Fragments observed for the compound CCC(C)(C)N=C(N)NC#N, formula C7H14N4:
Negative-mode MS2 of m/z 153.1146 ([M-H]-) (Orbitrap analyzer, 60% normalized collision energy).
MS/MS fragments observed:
# Large, >30%
41.0141
# Medium, 5-30%
95.0611, 83.0359, 66.0093
# Small, <5%
81.0454, 40.0063
